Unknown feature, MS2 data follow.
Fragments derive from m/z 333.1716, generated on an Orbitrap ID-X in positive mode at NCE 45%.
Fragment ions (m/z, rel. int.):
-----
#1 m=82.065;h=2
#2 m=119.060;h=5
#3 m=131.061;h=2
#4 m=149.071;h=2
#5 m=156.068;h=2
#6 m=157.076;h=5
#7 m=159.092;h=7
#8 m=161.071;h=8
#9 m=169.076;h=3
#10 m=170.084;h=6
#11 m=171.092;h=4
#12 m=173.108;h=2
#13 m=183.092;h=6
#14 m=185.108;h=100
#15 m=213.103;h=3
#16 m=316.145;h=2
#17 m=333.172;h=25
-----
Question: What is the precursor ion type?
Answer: [M+H]+
Question: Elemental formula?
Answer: C20H20N4O
Question: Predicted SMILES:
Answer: Cc1ccc2oc(N3CCC(c4nc5ccccc5[nH]4)CC3)nc2c1
